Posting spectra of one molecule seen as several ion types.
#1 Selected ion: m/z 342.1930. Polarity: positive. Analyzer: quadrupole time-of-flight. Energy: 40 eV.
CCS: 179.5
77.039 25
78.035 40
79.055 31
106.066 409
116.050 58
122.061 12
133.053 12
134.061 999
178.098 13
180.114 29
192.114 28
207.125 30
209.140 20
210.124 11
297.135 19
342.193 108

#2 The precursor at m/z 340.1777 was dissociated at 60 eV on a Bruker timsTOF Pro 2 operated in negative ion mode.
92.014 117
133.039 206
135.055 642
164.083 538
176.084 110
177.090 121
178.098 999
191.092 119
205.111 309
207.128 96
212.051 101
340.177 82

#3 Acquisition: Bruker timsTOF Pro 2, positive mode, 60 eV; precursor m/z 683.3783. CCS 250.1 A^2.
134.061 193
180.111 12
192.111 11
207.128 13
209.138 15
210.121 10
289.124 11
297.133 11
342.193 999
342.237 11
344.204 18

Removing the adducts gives 341.1857 from 342.1930 as [M+H]+, 341.1850 from 340.1777 as [M-H]-, 341.1855 from 683.3783 as [2M+H]+.
Formula:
C18H23N5O2
What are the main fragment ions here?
from the [2M+H]+ precursor, 342.193 C18H24N5O2+, 134.061 C8H8NO+
SMILES:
CCc1cnccc1C(=O)N1CCC(c2cc(O)nc(N(C)C)n2)C1
Exam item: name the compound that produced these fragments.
2-(dimethylamino)-6-[1-(3-ethylpyridine-4-carbonyl)pyrrolidin-3-yl]pyrimidin-4-ol
